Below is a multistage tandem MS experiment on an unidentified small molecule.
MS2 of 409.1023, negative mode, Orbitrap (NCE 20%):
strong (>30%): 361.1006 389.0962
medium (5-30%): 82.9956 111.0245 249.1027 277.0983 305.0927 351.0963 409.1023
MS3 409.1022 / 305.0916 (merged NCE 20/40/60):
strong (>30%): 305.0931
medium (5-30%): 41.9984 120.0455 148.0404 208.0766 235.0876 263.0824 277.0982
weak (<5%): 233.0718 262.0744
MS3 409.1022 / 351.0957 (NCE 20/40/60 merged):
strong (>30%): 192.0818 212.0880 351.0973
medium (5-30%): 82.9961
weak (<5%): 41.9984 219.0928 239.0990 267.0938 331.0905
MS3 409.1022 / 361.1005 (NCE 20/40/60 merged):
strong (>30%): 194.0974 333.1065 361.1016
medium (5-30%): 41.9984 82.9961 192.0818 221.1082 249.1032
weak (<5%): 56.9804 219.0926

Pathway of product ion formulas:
C22H18FN2O3S-, minus C4H5FS gives C18H13N2O3-
C22H18FN2O3S-, minus C2H2O2 gives C20H16FN2OS-
C22H18FN2O3S-, minus CHFO gives C21H17N2O2S-
ADDUCT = [M-H]-
FORMULA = C22H19FN2O3S
SMILES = O=C(COc1ccccc1F)Nc1ccc2c(c1)CN(C(=O)c1cccs1)CC2
